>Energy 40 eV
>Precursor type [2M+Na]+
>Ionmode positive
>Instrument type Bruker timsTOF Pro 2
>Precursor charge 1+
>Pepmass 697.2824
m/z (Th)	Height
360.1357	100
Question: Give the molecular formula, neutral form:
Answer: C16H23N3O3S
